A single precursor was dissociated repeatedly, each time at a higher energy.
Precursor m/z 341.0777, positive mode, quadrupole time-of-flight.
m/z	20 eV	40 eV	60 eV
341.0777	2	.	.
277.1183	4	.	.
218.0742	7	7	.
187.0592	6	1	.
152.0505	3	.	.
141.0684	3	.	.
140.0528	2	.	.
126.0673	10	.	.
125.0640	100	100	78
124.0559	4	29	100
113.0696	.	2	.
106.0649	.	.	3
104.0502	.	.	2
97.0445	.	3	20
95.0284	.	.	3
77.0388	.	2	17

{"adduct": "[M+H]+", "fragments": "124.0559 C7H7FN+, 97.0445 C6H6F+, 77.0388 C6H5+", "formula": "C15H14F2N2O3S", "smiles": "c1cc(S(=O)(=O)Nc2ccc(F)c(C)c2)cc(NC(C)=O)c1F"}
